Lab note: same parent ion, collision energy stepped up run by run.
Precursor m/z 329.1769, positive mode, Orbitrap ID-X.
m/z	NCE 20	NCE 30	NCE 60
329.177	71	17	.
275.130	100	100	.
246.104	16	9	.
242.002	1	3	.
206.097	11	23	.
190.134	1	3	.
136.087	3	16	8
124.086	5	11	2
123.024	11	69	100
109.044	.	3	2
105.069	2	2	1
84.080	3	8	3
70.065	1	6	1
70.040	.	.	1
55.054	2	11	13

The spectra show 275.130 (C14H16FN4O+) as the strongest signal at low energy, with 123.024 (C7H4FO+) taking its place at high energy.
Adduct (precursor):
[M+H]+
Chemical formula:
C18H21FN4O
SMILES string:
O=C(c1ccccc1F)N1CCCCC1c1nncn1CC1CC1
Identify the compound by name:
2-[4-(CYCLOPROPYLMETHYL)-4H-1,2,4-TRIAZOL-3-YL]-1-(2-FLUOROBENZOYL)PIPERIDINE
